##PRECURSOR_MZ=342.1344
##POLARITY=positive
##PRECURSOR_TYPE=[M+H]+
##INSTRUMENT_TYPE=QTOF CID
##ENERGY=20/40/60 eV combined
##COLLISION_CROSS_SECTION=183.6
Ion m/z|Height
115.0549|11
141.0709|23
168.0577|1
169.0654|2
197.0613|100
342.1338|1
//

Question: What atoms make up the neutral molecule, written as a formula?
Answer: C19H19NO5
Question: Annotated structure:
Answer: O=C(O)CC1COCCN1C(=O)c1ccc(Oc2ccccc2)cc1
